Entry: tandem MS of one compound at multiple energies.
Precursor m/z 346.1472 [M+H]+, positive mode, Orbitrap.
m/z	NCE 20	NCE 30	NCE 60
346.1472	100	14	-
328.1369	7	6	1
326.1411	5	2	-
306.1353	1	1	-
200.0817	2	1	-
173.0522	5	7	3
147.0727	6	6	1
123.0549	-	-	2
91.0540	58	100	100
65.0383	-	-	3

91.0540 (C7H7+) becomes the base peak at high energy, while 346.1472 (C17H18F2N5O+) holds that role at low energy.
{"formula": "C17H17F2N5O", "smiles": "Cc1nn(C(F)F)c(C)c1C(=O)Nc1ccn(Cc2ccccc2)n1"}
